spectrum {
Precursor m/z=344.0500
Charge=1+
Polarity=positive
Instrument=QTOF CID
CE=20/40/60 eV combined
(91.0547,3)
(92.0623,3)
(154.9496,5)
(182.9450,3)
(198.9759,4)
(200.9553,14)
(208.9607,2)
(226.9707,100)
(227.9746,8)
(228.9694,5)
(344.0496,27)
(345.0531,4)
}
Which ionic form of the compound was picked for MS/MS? [M+H]+. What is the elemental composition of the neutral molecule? C14H18BrNO4. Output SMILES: OCC1CN(Cc2cc3c(cc2Br)OCCO3)CC1O.
